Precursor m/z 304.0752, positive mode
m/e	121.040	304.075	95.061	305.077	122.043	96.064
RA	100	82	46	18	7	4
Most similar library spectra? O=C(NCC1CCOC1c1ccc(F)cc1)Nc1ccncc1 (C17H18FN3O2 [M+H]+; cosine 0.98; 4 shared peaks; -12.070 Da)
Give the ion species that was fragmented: [M+H]+
Which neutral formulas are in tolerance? C14H13N3O3S (+0.5 ppm), C15H14NO4P (+6.2 ppm), C10H13N3O8 (-7.7 ppm), C14H13F4NS (-8.4 ppm), C10H15ClN5O2P (+9.0 ppm); 54 CHNOPSFCl formulas within 10 ppm
Formula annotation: C14H13N3O3S
Structure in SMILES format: O=C(Nc1ccncc1)NC1CS(=O)(=O)c2ccccc21
Instrument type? Bruker timsTOF Pro 2
CE: 20 eV
CCS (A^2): 168.2
